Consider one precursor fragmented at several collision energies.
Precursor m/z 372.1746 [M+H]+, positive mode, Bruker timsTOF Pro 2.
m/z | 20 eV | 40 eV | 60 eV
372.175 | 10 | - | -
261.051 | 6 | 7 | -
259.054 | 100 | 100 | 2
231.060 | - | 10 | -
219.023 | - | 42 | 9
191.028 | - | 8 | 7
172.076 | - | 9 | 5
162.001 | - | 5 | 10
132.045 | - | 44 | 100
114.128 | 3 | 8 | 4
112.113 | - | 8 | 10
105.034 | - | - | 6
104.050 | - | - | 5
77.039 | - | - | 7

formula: C20H25N3O2S
smiles: C=CCn1c(SCC(=O)N2CCCCC2CC)nc2ccccc2c1=O
